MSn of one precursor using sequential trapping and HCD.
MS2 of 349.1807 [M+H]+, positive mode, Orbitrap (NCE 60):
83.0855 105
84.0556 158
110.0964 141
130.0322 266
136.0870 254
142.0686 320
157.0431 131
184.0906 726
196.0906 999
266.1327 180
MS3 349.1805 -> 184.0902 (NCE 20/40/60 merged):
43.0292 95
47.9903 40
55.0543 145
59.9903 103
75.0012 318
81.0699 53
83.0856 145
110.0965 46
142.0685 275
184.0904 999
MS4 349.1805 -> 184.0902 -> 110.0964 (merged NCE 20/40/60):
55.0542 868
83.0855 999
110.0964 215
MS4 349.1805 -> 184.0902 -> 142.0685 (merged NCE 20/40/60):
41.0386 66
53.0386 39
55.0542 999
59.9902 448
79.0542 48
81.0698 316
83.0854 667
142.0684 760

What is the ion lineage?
C16H25N6OS+ -(C8H11N3O)-> C8H14N3S+ -(CH2N2)-> C7H12NS+
Q: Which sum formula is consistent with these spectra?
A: C16H24N6OS
Q: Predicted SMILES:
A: Cn1ncnc1C1(O)CCN(c2nc(C3CCCCC3)ns2)CC1
